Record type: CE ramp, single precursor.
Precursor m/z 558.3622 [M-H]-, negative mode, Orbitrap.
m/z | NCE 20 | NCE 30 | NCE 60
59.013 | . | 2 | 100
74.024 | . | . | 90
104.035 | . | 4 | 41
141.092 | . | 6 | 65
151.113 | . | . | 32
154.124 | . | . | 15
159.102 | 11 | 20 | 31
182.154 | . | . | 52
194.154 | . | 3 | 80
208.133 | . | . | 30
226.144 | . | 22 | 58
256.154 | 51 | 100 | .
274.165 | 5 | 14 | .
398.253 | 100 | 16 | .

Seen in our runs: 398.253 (C21H36NO6-) tops the low-energy scan, 59.013 (C2H3O2-) tops the high-energy scan.
- What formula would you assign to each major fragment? 398.253 C21H36NO6-, 274.165 C13H24NO5-, 256.154 C13H22NO4-, 226.144 C12H20NO3-, 208.133 C12H18NO2-, 194.154 C12H20NO-, 182.154 C11H20NO-, 159.102 C8H15O3-
- Formula: C29H53NO9
- Tentative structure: CC(C)CCCCC(CC(=O)NC(CO)C(=O)O)OC(=O)CC(CCC(C)C)OC(=O)CC(O)CCC(C)C
